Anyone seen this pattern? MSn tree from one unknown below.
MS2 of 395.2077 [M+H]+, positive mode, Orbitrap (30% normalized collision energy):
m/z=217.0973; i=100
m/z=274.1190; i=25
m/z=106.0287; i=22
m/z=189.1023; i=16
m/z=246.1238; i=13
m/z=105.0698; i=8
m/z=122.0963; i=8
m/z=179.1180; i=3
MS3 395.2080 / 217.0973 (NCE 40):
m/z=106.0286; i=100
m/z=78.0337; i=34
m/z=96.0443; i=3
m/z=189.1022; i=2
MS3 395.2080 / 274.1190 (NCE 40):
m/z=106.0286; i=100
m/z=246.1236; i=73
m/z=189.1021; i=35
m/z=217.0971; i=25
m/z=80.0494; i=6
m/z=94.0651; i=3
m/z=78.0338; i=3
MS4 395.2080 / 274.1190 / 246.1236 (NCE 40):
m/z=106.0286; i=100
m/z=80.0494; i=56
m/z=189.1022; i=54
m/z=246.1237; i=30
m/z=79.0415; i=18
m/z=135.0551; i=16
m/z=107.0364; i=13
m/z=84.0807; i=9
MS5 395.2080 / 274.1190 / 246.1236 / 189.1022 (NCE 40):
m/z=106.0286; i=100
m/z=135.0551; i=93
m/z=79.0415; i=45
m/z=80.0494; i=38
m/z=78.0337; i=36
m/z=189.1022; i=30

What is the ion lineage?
C22H27N4O3+, minus C10H14N2O gives C12H13N2O2+
C22H27N4O3+, minus C8H11N gives C14H16N3O3+, minus CO gives C13H16N3O2+, minus C2H3NO gives C11H13N2O+
{"formula": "C22H26N4O3", "smiles": "O=C(CNC(=O)C1CCCN(C(=O)c2ccncc2)C1)NCCc1ccccc1", "name": "N-(2-phenylethyl)-2-{[1-(pyridine-4-carbonyl)piperidin-3-yl]formamido}acetamide"}
